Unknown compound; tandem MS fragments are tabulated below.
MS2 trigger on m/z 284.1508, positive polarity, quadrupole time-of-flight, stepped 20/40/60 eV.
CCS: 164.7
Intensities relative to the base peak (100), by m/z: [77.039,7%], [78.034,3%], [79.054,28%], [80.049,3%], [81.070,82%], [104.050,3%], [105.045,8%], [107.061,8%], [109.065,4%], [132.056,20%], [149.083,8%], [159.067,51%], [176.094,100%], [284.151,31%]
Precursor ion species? [M+H]+
Molecular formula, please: C15H17N5O
2D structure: O=C(NCc1cccnc1-n1cncn1)C1CC=CCC1
